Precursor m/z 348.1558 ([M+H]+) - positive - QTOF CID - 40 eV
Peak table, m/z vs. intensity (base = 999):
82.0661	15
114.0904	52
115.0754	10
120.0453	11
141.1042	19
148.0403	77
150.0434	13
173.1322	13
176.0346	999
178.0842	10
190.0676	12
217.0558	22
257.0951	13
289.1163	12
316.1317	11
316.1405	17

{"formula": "C17H21N3O5", "smiles": "CNC(=O)C1(COC)CCCN1C(=O)c1ccc2c(c1)OCC(=O)N2"}
